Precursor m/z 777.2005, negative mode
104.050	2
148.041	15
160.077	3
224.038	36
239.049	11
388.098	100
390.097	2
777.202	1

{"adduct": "[2M-H]-", "formula": "C18H19N3O5S", "smiles": "O=C(O)C(Cc1ccncc1)NS(=O)(=O)c1ccc(N2CCCC2=O)cc1", "instrument": "Bruker timsTOF Pro 2", "collision_energy": "20/40/60 eV combined", "ccs": "269.6"}
